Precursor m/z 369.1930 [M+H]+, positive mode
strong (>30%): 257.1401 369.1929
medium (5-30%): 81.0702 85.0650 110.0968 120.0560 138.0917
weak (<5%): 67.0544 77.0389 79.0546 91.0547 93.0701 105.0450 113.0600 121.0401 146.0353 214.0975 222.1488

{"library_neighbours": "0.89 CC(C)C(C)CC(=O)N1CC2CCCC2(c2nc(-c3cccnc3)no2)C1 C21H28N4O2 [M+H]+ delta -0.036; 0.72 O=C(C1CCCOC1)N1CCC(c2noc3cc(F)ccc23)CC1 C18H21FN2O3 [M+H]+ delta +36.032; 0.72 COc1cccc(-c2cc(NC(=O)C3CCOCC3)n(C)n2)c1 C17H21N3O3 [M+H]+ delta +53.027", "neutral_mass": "368.1848", "formula": "C20H24N4O3", "fragments": "257.1401 C14H17N4O+, 214.0975 C12H12N3O+, 138.0917 C8H12NO+, 120.0560 C6H6N3+, 110.0968 C7H12N+, 85.0650 C5H9O+, 81.0702 C6H9+, 67.0544 C5H7+", "smiles": "C1C2CCCC2(c2nc(-c3cccnc3)no2)CN1C(=O)C1CCCOC1", "instrument": "Bruker timsTOF Pro 2", "collision_energy": "stepped 20/40/60 eV", "ccs": "186.7"}
